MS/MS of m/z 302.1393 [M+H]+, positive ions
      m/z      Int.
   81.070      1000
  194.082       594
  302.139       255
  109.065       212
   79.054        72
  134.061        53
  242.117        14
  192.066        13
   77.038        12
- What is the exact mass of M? 301.1314
- Formula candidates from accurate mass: C9H21ClFN5O3 (+1.1 ppm), C17H19NO4 (+2.0 ppm), C18H15N5 (-2.4 ppm); 32 CHNOPSFCl formulas within 10 ppm
- Identify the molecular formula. C17H19NO4
- Hydrogen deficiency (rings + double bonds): 9
- Which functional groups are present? ester, amide, methoxy, benzene ring
- Translate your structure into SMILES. C1(C(=O)OC)CN(C(=O)C2CC=CCC2)c2ccccc2O1
- Which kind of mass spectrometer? Bruker timsTOF Pro 2
- Energy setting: 20 eV
- CCS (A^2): 163.4
